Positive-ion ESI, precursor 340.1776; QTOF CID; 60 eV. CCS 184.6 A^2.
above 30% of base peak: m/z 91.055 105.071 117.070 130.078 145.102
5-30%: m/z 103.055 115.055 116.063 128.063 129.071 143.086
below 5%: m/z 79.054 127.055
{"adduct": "[M+H]+", "neutral_mass": "339.1695", "fragments": "145.102 C11H13+; 117.070 C9H9+; 91.055 C7H7+", "formula": "C18H21N5O2", "rdbe": "11", "smiles": "CC1(C(=O)N2CC(n3cc(C(N)=O)nn3)C2)CCCc2ccccc21"}
